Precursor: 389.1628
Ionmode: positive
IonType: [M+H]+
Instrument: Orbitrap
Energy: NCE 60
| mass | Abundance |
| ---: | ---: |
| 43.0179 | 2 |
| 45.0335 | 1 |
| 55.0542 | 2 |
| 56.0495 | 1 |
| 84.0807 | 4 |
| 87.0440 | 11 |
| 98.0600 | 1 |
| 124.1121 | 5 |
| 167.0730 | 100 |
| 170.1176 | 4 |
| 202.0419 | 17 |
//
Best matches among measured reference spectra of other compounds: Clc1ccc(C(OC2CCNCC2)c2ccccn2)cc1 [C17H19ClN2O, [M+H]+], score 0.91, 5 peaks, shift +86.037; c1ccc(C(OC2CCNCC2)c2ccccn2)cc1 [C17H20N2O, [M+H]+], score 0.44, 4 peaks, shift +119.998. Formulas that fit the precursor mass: C21H25ClN2O3 (+0.4 ppm), C11H23ClF2N8O3 (+1.4 ppm), C17H29ClF3O2P (+2.4 ppm), C15H26F2O9 (+2.7 ppm), C15H29FO8S (-3.1 ppm); 53 CHNOPSFCl formulas within 5 ppm. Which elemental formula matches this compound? C21H25ClN2O3. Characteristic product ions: 84.0807 = tetrahydropyridinium (piperidine type). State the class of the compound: Benzylethers. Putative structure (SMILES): O=C(O)CCCN1CCC(OC(c2ccc(Cl)cc2)c2ccccn2)CC1. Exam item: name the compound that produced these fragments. Bepotastine.
